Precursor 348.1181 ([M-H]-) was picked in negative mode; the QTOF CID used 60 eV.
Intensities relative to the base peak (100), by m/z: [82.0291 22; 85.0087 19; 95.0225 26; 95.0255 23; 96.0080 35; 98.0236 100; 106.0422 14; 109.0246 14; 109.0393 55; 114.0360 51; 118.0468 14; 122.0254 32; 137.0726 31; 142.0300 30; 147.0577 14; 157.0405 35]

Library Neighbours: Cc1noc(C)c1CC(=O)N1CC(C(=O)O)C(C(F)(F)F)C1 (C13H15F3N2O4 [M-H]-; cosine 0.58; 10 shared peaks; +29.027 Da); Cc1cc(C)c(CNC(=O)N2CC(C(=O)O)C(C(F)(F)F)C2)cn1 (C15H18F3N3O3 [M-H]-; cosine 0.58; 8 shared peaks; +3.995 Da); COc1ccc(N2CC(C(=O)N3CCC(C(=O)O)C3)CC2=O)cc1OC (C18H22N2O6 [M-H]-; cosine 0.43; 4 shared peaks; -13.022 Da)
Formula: C14H18F3N3O4
Fragments: 118.0468 C5H6F2N-, 109.0393 C5H5N2O-, 98.0236 C4H4NO2-, 96.0080 C4H2NO2-, 95.0255 C4H3N2O-, 82.0291 C4H4NO-
Smiles: CC(C)c1noc(CCC(=O)N2CC(C(=O)O)C(C(F)(F)F)C2)n1
Name: (3S,4S)-1-{3-[3-(propan-2-yl)-1,2,4-oxadiazol-5-yl]propanoyl}-4-(trifluoromethyl)pyrrolidine-3-carboxylic acid
